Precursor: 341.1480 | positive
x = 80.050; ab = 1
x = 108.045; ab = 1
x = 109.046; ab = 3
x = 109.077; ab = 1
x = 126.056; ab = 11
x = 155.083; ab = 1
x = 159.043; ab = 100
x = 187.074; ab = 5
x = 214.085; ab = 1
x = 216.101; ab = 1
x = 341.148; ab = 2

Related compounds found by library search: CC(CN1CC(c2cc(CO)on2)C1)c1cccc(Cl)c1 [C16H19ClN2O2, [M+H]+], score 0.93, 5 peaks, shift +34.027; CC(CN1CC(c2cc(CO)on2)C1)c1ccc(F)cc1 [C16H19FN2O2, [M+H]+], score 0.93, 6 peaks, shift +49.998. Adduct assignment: [M+H]+. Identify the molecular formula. C17H19F3N2O2. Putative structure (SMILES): CC(CN1CC(c2cc(CO)on2)C1)c1ccc(C(F)(F)F)cc1. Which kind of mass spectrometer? Bruker timsTOF Pro 2. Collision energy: 40 eV. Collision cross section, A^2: 184.7.
